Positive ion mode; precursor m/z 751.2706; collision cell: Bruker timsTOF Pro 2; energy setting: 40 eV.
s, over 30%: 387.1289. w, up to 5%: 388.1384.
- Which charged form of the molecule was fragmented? [2M+Na]+
- Proposed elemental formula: C19H19F3N2O2
